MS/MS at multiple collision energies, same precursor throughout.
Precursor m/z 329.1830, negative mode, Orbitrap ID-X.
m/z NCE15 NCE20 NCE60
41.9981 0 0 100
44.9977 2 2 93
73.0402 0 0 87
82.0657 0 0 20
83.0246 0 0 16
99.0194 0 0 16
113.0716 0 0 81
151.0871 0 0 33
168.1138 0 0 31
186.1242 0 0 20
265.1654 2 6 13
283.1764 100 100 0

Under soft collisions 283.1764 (C13H23N4O3-) leads; under hard collisions 41.9981 (CNO-) leads.
Name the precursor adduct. [M+HCOO]-
Base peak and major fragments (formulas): 283.1764 C13H23N4O3-; 265.1654 C13H21N4O2-; 186.1242 C8H16N3O2-; 168.1138 C8H14N3O-; 151.0871 C8H11N2O-; 113.0716 C5H9N2O-; 99.0194 C3H3N2O2-; 83.0246 C3H3N2O-
What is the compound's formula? C13H24N4O3
Any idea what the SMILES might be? CC(C)CC(NC(=O)C1CCCN1)C(=O)NCC(N)=O
Identify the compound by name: Melanostatin
